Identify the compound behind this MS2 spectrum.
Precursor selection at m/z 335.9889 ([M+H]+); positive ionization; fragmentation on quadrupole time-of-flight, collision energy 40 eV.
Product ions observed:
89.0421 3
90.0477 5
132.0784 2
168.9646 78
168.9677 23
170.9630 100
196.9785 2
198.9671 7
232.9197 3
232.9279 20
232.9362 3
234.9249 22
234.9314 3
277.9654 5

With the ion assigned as [M+H]+, the free molecule has mass 335.9889 - 1.0073 = 334.9816.
Elemental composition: C11H14BrNO4S, -3.2 ppm, RDBE 5.
MS2 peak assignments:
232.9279 C7H6BrO2S+, loss of C4H9NO2
168.9646 C7H6Br+, loss of C4H9NO4S
90.0477 C7H6+, loss of C4H9BrNO4S
Pieces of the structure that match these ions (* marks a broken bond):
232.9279 *S(=O)(=O)c1cc(C)cc(Br)c1
168.9646 *c1cc(C)cc(Br)c1
90.0477 *c1cc(*)cc(C)c1
Candidate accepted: Cc1cc(Br)cc(S(=O)(=O)N(C)CCC(=O)O)c1, C11H14BrNO4S.
